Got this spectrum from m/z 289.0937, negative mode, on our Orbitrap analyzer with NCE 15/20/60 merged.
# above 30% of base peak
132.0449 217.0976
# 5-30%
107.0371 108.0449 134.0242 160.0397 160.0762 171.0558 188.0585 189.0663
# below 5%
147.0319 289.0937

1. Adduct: [M-H]-
2. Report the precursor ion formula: C13H13N4O4-
3. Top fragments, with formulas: 134.0242 C7H4NO2-; 132.0449 C8H6NO-; 108.0449 C6H6NO-
4. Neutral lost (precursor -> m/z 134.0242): C6H9N3O2
5. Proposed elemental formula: C13H14N4O4
6. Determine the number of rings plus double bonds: 9
7. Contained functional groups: carboxylic acid; amide; benzene ring
8. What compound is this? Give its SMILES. c1ccc(OCC)c(NC(=O)c2cn(CC(=O)O)nn2)c1
